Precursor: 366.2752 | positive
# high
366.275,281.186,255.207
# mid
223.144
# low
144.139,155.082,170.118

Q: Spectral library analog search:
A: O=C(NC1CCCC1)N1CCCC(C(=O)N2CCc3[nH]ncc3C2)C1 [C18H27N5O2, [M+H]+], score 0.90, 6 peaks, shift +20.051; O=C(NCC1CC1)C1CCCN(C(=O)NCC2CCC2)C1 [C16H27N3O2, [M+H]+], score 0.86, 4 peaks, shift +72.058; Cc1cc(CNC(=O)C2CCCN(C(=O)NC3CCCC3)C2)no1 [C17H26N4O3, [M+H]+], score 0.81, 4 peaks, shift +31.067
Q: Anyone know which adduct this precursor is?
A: [M+H]+
Q: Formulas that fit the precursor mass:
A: C20H35N3O3 (+0.2 ppm), C14H36N7O2P (+3.0 ppm), C16H31N9O (+7.6 ppm), C17H39N3O3S (-9.0 ppm); 17 CHNOPSFCl formulas within 10 ppm
Q: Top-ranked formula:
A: C20H35N3O3
Q: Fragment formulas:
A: 281.186 C15H25N2O3+; 255.207 C14H27N2O2+; 223.144 C12H19N2O2+
Q: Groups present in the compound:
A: amide; urea; piperidine
Q: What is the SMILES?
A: CCOCC1CCCN(C(=O)C2CCCN(C(=O)NC3CCCC3)C2)C1
Q: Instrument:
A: Bruker timsTOF Pro 2
Q: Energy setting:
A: 20 eV
Q: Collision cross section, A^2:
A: 197.0
